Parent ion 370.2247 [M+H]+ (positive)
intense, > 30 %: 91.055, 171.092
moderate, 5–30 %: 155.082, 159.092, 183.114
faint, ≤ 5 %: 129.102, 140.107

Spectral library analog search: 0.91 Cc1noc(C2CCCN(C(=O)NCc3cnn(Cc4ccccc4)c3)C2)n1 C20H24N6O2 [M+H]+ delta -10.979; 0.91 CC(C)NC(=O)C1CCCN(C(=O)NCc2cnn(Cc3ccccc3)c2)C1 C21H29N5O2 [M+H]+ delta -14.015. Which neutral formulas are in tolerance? C17H28FN5O3 (-0.5 ppm), C20H27N5O2 (+2.6 ppm), C15H27F4N5O (+6.1 ppm); 34 CHNOPSFCl formulas within 10 ppm. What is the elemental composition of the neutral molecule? C20H27N5O2. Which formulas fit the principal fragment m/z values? 183.114 C9H15N2O2+; 171.092 C11H11N2+; 159.092 C10H11N2+; 155.082 C7H11N2O2+; 91.055 C7H7+. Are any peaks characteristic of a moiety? 91.055 = benzyl/tropylium. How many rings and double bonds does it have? 10. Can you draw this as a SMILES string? O=C(NCc1cnn(Cc2ccccc2)c1)N1CCC(N2CCOCC2)C1. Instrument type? Bruker timsTOF Pro 2. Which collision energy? 40 eV. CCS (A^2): 178.8.
